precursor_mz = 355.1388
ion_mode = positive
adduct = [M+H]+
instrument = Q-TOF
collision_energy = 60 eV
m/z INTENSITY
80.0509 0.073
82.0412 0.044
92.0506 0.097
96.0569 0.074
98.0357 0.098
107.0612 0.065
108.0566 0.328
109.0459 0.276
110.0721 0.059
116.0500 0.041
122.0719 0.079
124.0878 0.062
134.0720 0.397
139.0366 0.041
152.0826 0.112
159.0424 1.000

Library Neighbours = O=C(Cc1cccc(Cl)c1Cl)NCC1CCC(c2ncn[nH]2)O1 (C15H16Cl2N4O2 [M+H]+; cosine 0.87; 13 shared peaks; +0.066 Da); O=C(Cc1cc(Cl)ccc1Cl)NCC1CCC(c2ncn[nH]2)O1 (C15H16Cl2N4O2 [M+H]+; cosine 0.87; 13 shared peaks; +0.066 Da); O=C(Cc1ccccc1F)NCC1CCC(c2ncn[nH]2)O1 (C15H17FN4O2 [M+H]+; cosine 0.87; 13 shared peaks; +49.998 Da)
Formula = C16H17F3N4O2
Fragments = 159.0424 C8H6F3+, 116.0500 C8H6N+
Groups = amide, benzene ring, trifluoromethyl
Smiles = O=C(Cc1ccccc1C(F)(F)F)NCC1CCC(c2ncn[nH]2)O1
Name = N-{[(2R,5S)-5-(1H-1,2,4-triazol-5-yl)oxolan-2-yl]methyl}-2-[2-(trifluoromethyl)phenyl]acetamide
